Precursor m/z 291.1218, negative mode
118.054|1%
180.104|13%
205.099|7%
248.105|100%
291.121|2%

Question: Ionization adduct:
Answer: [M-H]-
Question: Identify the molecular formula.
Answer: C12H16N6O3
Question: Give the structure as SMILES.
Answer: c1(NC(=O)c2[nH]c(C)c(C(=O)OC)c2CCC)nnn[nH]1
Question: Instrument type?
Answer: Bruker timsTOF Pro 2
Question: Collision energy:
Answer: 20/40/60 eV combined
Question: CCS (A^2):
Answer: 250.6
